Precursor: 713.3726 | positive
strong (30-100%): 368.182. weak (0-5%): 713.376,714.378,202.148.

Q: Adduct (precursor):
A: [2M+Na]+
Q: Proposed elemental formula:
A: C16H23N7O2
Q: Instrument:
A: Bruker timsTOF Pro 2
Q: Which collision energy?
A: 20 eV
Q: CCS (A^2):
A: 251.1
